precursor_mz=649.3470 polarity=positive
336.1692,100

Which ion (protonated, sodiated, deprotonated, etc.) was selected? [2M+Na]+. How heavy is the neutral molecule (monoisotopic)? 313.1790. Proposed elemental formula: C18H23N3O2. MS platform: Bruker timsTOF Pro 2. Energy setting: 20/40/60 eV combined. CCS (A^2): 258.1.
